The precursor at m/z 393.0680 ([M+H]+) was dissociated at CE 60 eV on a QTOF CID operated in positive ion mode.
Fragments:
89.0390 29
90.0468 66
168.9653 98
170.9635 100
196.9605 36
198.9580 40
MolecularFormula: C15H17BrN6O2
Main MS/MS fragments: 196.9605 C8H6BrO+; 168.9653 C7H6Br+; 90.0468 C7H6+; 89.0390 C7H5+
So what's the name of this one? 1-[4-(4-bromo-2-methylbenzoyl)piperazin-1-yl]-2-(1H-1,2,3,4-tetrazol-1-yl)ethan-1-one
What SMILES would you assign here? Cc1cc(Br)ccc1C(=O)N1CCN(C(=O)Cn2cnnn2)CC1
